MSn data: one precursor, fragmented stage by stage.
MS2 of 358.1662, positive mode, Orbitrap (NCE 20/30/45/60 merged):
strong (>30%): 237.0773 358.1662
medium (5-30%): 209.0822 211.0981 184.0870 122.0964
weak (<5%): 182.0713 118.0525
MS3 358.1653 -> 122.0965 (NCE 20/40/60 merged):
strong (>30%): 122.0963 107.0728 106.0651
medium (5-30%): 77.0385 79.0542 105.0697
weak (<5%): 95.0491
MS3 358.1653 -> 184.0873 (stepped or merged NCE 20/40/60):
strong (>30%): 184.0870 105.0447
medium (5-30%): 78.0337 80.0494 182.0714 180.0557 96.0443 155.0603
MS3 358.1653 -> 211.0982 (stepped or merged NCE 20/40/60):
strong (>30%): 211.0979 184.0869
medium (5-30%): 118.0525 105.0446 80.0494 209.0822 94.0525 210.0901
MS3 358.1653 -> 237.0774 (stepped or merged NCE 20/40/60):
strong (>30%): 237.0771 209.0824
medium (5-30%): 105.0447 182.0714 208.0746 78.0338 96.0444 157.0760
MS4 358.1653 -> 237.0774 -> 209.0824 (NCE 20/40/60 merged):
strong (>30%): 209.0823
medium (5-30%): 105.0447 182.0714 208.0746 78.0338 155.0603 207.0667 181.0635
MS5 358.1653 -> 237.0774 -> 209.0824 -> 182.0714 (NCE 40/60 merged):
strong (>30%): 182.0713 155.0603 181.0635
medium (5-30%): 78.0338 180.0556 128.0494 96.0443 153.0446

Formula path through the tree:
C21H20N5O+ -(C13H8N4O)-> C8H12N+
C21H20N5O+ -(C9H9NO)-> C12H11N4+
C21H20N5O+ -(C8H11N)-> C13H9N4O+ -(CO)-> C12H9N4+ -(CHN)-> C11H8N3+
{"adduct": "[M+H]+", "formula": "C21H19N5O", "smiles": "Cc1ccc(NC(=O)Nc2c(-c3ccncc3)nc3ccccn23)cc1C", "name": "1-(3,4-DIMETHYLPHENYL)-3-[2-(PYRIDIN-4-YL)IMIDAZO[1,2-A]PYRIDIN-3-YL]UREA"}
